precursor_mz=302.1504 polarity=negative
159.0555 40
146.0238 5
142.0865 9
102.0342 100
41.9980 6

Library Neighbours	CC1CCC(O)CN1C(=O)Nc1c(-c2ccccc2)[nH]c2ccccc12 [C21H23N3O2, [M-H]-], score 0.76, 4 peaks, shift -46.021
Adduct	[M-H]-
Neutral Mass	303.1583
Candidate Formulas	C12H25F3NO2P (+0.6 ppm), C16H21N3O3 (-2.0 ppm), C9H18FN9O2 (+3.1 ppm); 11 CHNOPSFCl formulas within 5 ppm
Formula	C16H21N3O3
Fragments	159.0555 C9H7N2O-, 142.0865 C7H12NO2-, 41.9980 CNO-
Diagnostic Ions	41.9980 = cyanate
Groups	amide; alcohol; benzene ring
Smiles	CCC(C)C(CO)NC(=O)c1nn(C)c(=O)c2ccccc12
Instrument	Orbitrap ID-X
Collision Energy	NCE 30
